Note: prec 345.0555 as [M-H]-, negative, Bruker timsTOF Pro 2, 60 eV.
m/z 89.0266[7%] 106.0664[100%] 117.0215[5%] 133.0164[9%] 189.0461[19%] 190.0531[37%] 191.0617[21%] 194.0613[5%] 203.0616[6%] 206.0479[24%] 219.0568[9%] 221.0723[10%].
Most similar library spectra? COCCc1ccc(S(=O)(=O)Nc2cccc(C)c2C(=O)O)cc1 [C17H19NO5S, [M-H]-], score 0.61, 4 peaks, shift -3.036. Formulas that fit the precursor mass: C16H14N2O5S (+1.3 ppm), C10H16F2N2O7S (-5.4 ppm), C18H15ClO5 (+5.7 ppm), C12H15F4O5P (+10.0 ppm); 121 CHNOPSFCl formulas within 10 ppm. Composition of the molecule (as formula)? C16H14N2O5S. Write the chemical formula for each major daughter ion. 106.0664 C7H8N-. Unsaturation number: 11. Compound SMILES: COc1cc(C#N)ccc1S(=O)(=O)N(C)c1ccccc1C(=O)O.
